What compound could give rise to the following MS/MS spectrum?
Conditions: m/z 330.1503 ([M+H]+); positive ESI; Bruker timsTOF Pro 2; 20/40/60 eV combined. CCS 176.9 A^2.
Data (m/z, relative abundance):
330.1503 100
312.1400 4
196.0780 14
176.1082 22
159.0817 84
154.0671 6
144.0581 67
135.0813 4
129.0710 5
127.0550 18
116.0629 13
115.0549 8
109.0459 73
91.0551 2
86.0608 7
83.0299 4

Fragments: 312.1400 C19H19FNO2+; 196.0780 C10H11FNO2+; 154.0671 C8H9FNO+; 109.0459 C7H6F+; 86.0608 C4H8NO+
Formula: C19H20FNO3
Rdbe: 10
Smiles: COc1cccc(C2CC(O)CN2C(=O)Cc2cccc(F)c2)c1
Name: 2-(3-fluorophenyl)-1-[4-hydroxy-2-(3-methoxyphenyl)pyrrolidin-1-yl]ethan-1-one
